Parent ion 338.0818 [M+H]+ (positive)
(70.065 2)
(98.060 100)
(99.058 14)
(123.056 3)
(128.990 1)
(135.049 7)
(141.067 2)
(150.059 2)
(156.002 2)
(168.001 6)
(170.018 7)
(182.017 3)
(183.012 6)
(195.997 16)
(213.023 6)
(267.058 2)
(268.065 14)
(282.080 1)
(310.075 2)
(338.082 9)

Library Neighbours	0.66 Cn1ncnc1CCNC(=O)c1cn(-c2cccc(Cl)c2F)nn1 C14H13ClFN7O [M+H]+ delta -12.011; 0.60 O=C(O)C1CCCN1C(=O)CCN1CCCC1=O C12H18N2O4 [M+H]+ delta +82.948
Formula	C14H13ClFN5O2
Fragments	98.060 C5H8NO+
Smiles	CN1CC(NC(=O)c2cn(-c3cccc(Cl)c3F)nn2)CC1=O
Instrument	Bruker timsTOF Pro 2
Collision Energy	stepped 20/40/60 eV
Ccs	182.4
